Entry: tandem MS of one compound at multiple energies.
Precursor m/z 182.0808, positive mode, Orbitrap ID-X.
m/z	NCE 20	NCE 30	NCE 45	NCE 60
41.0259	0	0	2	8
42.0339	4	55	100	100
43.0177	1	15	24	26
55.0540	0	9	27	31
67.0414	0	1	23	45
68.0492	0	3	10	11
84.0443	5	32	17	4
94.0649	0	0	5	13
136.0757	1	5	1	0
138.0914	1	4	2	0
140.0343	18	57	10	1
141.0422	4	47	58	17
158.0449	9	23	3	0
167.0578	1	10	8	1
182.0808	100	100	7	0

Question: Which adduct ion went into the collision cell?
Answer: [M+H]+
Question: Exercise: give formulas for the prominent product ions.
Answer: 167.0578 C8H9NO3+, 141.0422 C6H7NO3+, 140.0343 C6H6NO3+, 94.0649 C6H8N+, 84.0443 C4H6NO+, 68.0492 C4H6N+, 67.0414 C4H5N+, 55.0540 C4H7+
Question: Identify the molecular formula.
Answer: C9H11NO3
Question: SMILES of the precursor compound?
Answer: Cc1nc(CC2CC2)oc1C(=O)O
